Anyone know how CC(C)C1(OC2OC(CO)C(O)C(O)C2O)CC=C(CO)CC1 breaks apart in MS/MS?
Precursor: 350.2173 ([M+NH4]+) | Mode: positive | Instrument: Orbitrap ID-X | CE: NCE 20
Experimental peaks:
85.0282	15	C4H5O2+
93.0698	6	C7H9+
97.0282	2	C5H5O2+
107.0855	4	C8H11+
125.1324	3	C9H17+
127.0389	6	C6H7O3+
135.1169	100	C10H15+
145.0497	12	C6H9O4+
153.1275	15	C10H17O+
163.0605	5	C6H11O5+
